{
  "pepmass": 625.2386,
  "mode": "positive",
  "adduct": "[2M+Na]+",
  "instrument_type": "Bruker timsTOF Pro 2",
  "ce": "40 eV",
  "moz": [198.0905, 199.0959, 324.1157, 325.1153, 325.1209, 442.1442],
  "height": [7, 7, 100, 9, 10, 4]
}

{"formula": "C16H19N3OS", "groups": "amide, pyridine, piperidine, thiazole", "smiles": "N1(C(=O)c2cnc(C)s2)CCC(Cc2ccccn2)CC1"}
